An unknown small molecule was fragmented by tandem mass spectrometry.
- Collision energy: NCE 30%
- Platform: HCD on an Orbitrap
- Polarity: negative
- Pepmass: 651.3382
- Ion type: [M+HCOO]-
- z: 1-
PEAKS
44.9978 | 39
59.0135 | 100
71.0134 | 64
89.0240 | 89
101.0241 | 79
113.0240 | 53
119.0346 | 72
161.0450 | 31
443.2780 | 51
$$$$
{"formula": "C33H50O10", "class": "Lipids and lipid-like molecules > Steroids and steroid derivatives > Steroidal glycosides", "smiles": "C=C(CCC1=C(C)C2C(CC3C4CC=C5CC(O)CC(O)C5(C)C4C(O)CC32C)O1)COC1OC(CO)C(O)C(O)C1O", "name": "(1beta,3beta,9xi,11alpha,14xi)-1,3,11-Trihydroxyfurosta-5,20(22),25-trien-27-yl beta-D-glucopyranoside"}
